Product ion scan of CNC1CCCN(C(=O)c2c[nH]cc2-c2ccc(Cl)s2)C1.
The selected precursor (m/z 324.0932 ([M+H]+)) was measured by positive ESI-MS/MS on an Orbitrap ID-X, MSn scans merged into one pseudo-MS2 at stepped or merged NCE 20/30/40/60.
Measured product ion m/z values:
ProductMz: 55.054 56.049 84.081 115.123 120.003 138.011 141.102 146.006 147.014 154.972 174.001 175.009 181.983 209.978 293.051 324.093
Intensity: 7.4 18.4 100.0 62.5 4.2 5.4 3.3 11.4 13.9 4.5 6.6 22.4 6.1 57.4 7.9 23.2
assignment: [C4H7+] [C3H6N+] [C5H10N+] [C6H15N2+] - - [C7H13N2O+] [C8H4NS+] [C8H5NS+] - [C9H4NOS+] - [C8H5ClNS+] [C9H5ClNOS+] [C14H14ClN2OS+] [C15H19ClN3OS+]
